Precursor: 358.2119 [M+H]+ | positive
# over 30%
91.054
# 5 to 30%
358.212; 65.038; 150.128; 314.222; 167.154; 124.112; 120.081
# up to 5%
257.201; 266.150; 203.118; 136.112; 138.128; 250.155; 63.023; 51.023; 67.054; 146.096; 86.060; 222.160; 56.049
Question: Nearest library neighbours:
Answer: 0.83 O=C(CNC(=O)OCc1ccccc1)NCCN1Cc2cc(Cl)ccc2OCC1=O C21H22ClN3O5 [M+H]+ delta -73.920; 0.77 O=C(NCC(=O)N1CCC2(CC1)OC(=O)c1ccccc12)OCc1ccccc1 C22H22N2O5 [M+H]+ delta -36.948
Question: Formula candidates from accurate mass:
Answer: C12H31N5O5S (+0.1 ppm), C20H27N3O3 (-1.7 ppm), C13H32N3O6P (+4.9 ppm); 21 CHNOPSFCl formulas within 5 ppm
Question: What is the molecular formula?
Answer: C20H27N3O3
Question: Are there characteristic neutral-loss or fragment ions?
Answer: 91.054 = benzyl/tropylium
Question: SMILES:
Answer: C1CCC2CN(C3CN(C(=O)CNC(=O)OCc4ccccc4)C3)CC12
Question: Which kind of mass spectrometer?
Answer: Orbitrap ID-X, MSn scans merged into one pseudo-MS2
Question: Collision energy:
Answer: stepped or merged NCE 20/30/40/60
